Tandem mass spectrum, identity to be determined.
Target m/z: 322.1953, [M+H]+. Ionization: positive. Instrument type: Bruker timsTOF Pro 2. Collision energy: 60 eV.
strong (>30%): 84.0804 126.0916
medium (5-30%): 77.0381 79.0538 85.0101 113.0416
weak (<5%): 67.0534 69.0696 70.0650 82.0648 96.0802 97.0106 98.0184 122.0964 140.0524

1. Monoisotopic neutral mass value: 321.1875
2. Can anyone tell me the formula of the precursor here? C17H28N3OS+
3. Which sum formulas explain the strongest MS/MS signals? 126.0916 C7H12NO+, 84.0804 C5H10N+, 82.0648 C5H8N+, 79.0538 C6H7+, 77.0381 C6H5+
4. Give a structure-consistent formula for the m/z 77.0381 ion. C6H5+
5. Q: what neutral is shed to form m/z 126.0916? C10H16N2S
6. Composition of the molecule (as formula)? C17H27N3OS
7. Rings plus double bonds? 6
8. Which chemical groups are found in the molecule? amide, tertiary amine, pyrrolidine, thiazole
9. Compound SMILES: O=C(C)N(CC1CCCN1Cc1ncc(C(C)C)s1)C1CC1
